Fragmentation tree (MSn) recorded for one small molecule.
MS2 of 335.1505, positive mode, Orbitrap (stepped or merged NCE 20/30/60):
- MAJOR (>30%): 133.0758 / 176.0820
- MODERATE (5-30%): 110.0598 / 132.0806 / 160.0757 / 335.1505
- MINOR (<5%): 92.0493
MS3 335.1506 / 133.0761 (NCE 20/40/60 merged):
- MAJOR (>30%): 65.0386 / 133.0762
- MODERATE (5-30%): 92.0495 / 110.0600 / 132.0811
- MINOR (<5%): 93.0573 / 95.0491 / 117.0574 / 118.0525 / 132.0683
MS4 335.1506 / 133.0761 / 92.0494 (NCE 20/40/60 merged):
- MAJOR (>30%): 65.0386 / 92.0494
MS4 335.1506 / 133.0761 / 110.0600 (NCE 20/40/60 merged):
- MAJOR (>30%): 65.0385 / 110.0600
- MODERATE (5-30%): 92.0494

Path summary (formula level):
C19H19N4O2+, minus C11H10N2O2 gives C8H9N2+, minus C2H3N gives C6H6N+
{"adduct": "[M+H]+", "formula": "C19H18N4O2", "smiles": "Cc1ccc2ncc(C(=O)NC(C)c3ccc4c(c3)CC(=O)N4)n2c1"}
